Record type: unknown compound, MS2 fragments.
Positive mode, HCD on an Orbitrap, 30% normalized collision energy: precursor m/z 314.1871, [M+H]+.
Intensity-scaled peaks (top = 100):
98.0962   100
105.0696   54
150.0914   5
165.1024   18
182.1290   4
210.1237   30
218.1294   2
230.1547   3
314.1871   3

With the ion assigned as [M+H]+, the free molecule has mass 314.1871 - 1.0073 = 313.1798.
My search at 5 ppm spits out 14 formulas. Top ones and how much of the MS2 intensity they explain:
C11H23N9S +0.4 ppm, 85%
C15H24FN3O3 -1.1 ppm, 98%
C18H23N3O2 +2.5 ppm, 100%
C16H28NO3P -2.7 ppm, 74%
C8H21F2N9O2 +3.8 ppm, 75%
Fragment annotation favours C18H23N3O2, with a +2.5 ppm error and RDBE of 9.
Fragment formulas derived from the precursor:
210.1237 C10H16N3O2+, loss of C8H8
165.1024 C9H13N2O+, loss of C9H11NO
150.0914 C9H12NO+, loss of C9H12N2O
105.0696 C8H9+, loss of C10H15N3O2
98.0962 C6H12N+, loss of C12H12N2O2
Structural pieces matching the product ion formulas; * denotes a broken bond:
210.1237 *C(=O)NC1(c2nc(C)no2)CCCCC1
165.1024 *C1(c2nc(C)no2)CCCCC1
150.0914 *NC(=O)Cc1ccccc1C
105.0696 *Cc1ccccc1C
Identified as Cc1noc(C2(NC(=O)Cc3ccccc3C)CCCCC2)n1 (molecular formula C18H23N3O2).
